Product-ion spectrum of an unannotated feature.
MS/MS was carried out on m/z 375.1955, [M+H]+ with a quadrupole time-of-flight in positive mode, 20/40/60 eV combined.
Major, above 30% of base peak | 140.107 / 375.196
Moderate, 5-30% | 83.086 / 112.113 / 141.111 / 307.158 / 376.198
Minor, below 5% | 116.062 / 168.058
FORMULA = C20H27ClN4O
SMILES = CC(NC(=O)C1CCN(C)C(C)C1)C(c1ccccc1Cl)n1cccn1
NAME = (2S,4S)-N-[1-(2-chlorophenyl)-1-(1H-pyrazol-1-yl)propan-2-yl]-1,2-dimethylpiperidine-4-carboxamide
